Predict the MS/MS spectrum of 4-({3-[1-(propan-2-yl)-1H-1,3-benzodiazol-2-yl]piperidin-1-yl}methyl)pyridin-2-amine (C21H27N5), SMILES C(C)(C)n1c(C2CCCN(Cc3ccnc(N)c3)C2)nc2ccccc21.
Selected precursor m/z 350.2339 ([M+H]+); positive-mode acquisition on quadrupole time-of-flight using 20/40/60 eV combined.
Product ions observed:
80.0497 (rel. int. 13) | 95.0606 (rel. int. 3) | 107.0606 (rel. int. 23) | 121.0762 (rel. int. 11) | 131.0603 (rel. int. 3)
132.0685 (rel. int. 5) | 145.0763 (rel. int. 14) | 150.1030 (rel. int. 21) | 171.0915 (rel. int. 5) | 173.1077 (rel. int. 18)
176.1185 (rel. int. 6) | 185.1076 (rel. int. 8) | 187.1233 (rel. int. 4) | 215.1537 (rel. int. 3) | 308.1872 (rel. int. 12)
350.2344 (rel. int. 100)
CCS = 184.4
